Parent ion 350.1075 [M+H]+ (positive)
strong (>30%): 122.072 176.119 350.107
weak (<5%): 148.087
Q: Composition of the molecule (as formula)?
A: C17H17ClFN3O2
Q: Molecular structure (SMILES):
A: O=C(Nc1cccnc1N1CCC(O)CC1)c1ccc(Cl)cc1F
Q: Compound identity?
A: 4-chloro-2-fluoro-N-[2-(4-hydroxypiperidin-1-yl)pyridin-3-yl]benzamide
Q: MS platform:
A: Bruker timsTOF Pro 2
Q: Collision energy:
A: 20 eV
Q: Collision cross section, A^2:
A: 183.0
